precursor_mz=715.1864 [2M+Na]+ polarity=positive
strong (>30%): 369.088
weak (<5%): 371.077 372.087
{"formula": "C17H18N2O4S", "precursor_ion": "C34H36N4NaO8S2+", "fragments": "369.088 C17H18N2NaO4S+", "instrument": "Bruker timsTOF Pro 2", "collision_energy": "60 eV", "ccs": "255.5"}
